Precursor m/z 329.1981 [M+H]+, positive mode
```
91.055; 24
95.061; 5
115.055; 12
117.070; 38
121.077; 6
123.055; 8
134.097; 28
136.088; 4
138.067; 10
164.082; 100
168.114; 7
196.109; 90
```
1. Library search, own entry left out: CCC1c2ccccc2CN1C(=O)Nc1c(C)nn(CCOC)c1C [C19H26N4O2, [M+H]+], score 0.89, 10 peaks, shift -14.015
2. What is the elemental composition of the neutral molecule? C18H24N4O2
3. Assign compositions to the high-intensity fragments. 196.109 C9H14N3O2+, 164.082 C8H10N3O+, 138.067 C6H8N3O+, 134.097 C9H12N+, 123.055 C6H7N2O+, 117.070 C9H9+, 115.055 C9H7+, 91.055 C7H7+
4. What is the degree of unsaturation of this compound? 9
5. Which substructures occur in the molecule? methoxy, urea, benzene ring, pyrazole
6. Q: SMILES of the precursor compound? c1ccccc1C1CC1NC(=O)Nc1c(C)nn(CCOC)c1C
7. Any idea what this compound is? 1-[1-(2-methoxyethyl)-3,5-dimethyl-1H-pyrazol-4-yl]-3-(2-phenylcyclopropyl)urea
8. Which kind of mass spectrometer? Bruker timsTOF Pro 2
9. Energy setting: 40 eV
10. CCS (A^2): 183.3
